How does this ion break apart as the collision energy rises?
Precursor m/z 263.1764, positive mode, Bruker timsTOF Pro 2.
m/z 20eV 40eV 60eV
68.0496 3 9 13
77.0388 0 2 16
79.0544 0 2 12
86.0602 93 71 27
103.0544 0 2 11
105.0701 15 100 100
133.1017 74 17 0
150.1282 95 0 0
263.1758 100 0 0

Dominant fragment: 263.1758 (C15H23N2O2+) at low energy, 105.0701 (C8H9+) at high energy.
ADDUCT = [M+H]+
FRAGMENTS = 150.1282 C10H16N+; 133.1017 C10H13+; 105.0701 C8H9+; 103.0544 C8H7+; 86.0602 C4H8NO+; 79.0544 C6H7+; 77.0388 C6H5+; 68.0496 C4H6N+
FORMULA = C15H22N2O2
SMILES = C(C)(Cc1ccccc1C)NC(=O)C1CC(O)CN1
